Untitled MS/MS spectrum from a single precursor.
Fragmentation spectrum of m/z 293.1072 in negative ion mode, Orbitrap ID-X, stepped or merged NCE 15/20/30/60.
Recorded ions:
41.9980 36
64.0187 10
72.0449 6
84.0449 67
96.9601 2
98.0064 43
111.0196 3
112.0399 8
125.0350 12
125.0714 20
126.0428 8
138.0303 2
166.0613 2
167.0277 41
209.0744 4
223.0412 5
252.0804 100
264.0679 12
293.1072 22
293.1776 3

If [M-H]- is correct, the neutral compound is 293.1072 + 1.0073 = 294.1145 Da.
Note: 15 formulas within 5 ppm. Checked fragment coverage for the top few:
C11H20FN2O4P 0.0 ppm, 86%
C12H20ClFN2O3 -0.6 ppm, 87%
C8H19ClN8S +1.0 ppm, 57%
C10H16F2N4O4 +1.8 ppm, 47%
C13H18N4O2S -1.9 ppm, 99%
Discriminating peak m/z 98.0064: C13H18N4O2S explains as C4H4NS-; C12H20ClFN2O3 has no candidate.
On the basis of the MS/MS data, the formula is C13H18N4O2S (-1.9 ppm; 7 rings and double bonds).
The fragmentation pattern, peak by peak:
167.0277 C7H7N2OS-, loss of C6H10N2O
125.0714 C6H9N2O-, loss of C7H8N2OS
98.0064 C4H4NS-, loss of C9H13N3O2
84.0449 C4H6NO-, loss of C9H11N3OS
41.9980 CNO-, loss of C12H17N3OS; cyanate
Give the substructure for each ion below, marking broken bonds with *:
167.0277 *C(=O)NC(C)c1ncc(C)s1
125.0714 *Nc1c(C)noc1CC
98.0064 *c1ncc(C)s1
84.0449 *c1onc(C)c1*
Candidate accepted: CCc1onc(C)c1NC(=O)NC(C)c1ncc(C)s1, C13H18N4O2S.
